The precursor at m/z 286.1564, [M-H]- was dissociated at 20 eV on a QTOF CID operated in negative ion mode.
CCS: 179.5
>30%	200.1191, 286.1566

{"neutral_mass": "287.1634", "formula": "C16H21N3O2", "rdbe": "8", "smiles": "c1(-c2cc(NC(=O)C(C)(C)O)[nH]n2)cc(C)c(C)cc1C"}
